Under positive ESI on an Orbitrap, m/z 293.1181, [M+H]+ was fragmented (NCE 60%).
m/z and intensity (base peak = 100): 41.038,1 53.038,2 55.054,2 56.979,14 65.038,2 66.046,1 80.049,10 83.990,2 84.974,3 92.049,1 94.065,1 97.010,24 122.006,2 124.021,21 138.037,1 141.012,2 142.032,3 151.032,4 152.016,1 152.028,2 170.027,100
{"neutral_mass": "292.1106", "precursor_ion": "C12H17N6OS+", "fragments": "151.032 C7H7N2S+; 124.021 C6H6NS+; 80.049 C5H6N+", "formula": "C12H16N6OS", "rdbe": "8", "groups": "amide, thiazole", "smiles": "CC(C)C(NC(=O)c1csc(C2CC2)n1)c1nn[nH]n1"}
